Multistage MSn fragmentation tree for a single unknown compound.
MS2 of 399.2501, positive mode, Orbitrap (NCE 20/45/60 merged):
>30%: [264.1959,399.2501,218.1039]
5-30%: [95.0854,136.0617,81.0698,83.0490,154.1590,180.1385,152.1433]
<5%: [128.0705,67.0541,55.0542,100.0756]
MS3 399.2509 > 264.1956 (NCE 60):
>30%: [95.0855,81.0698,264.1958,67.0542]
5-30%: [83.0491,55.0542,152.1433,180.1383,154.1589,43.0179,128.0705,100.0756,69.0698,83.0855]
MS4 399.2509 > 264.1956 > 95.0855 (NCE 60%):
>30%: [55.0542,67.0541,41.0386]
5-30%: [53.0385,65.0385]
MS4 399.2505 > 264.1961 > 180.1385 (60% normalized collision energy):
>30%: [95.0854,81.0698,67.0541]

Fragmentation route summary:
C21H31N6O2+ -(C5H5N5)-> C16H26NO2+ -(C9H15NO2)-> C7H11+
C21H31N6O2+ -(C5H5N5)-> C16H26NO2+ -(C5H8O)-> C11H18NO+
1. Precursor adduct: [M+H]+
2. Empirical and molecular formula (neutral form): C21H30N6O2
3. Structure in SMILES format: Nc1ncnc2c1ncn2CC1CCC(C(=O)N2CCCC3(CCCCC3)C2)O1
